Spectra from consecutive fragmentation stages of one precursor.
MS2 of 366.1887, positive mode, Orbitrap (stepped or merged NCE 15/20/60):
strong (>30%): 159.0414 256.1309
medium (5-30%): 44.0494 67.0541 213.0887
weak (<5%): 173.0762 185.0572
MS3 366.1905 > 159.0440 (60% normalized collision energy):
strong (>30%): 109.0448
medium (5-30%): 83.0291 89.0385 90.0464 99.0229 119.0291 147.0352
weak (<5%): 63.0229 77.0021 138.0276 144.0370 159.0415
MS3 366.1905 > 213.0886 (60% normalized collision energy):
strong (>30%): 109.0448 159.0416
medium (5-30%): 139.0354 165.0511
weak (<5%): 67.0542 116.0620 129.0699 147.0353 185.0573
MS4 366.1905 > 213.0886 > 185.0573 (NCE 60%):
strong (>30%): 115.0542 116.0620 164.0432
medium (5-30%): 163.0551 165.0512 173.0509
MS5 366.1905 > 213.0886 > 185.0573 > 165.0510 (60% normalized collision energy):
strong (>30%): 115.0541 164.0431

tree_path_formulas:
C18H23F3N5+ -(C6H11N5)-> C12H12F3+ -(C2H4)-> C10H8F3+ -(FH)-> C10H7F2+
adduct: [M+H]+
formula: C18H22F3N5
smiles: CC(NC1CCCC1c1cccc(C(F)(F)F)c1)c1nnnn1C1CC1
